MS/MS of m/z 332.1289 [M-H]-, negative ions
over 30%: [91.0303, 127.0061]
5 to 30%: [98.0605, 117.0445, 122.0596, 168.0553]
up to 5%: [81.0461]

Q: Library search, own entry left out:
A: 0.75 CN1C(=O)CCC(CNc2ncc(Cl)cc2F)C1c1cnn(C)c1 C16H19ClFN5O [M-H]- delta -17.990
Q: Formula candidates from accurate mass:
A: C8H22Cl2FN9 (+0.8 ppm), C16H20ClN5O (+1.6 ppm), C12H25ClFNO6 (+2.2 ppm), C14H24FN3OS2 (+5.1 ppm), C13H24ClN5OS (-8.5 ppm); 54 CHNOPSFCl formulas within 10 ppm
Q: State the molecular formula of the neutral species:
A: C16H20ClN5O
Q: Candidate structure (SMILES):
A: CN1C(=O)CCC(CNc2ccncc2Cl)C1c1cnn(C)c1
Q: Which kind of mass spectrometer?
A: Bruker timsTOF Pro 2
Q: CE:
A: 60 eV
Q: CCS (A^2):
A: 178.5
